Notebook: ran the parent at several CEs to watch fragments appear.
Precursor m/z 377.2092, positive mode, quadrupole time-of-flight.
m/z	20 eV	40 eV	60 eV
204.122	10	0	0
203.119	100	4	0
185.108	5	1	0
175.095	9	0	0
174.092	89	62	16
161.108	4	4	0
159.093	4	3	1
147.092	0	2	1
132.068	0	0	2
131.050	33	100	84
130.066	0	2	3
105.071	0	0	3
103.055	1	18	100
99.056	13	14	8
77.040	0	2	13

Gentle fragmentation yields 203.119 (C12H15N2O+) as the main ion, while stronger fragmentation makes 103.055 (C8H7+) the main ion.
Which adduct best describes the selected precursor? [M+H]+. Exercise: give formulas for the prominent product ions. 203.119 C12H15N2O+, 174.092 C11H12NO+, 131.050 C9H7O+, 103.055 C8H7+, 99.056 C4H7N2O+, 77.040 C6H5+. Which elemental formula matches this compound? C21H24N6O. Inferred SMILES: C1(c2ccccc2)CC(=O)NCCN1Cc1nnnn1-c1c(C)cccc1C.
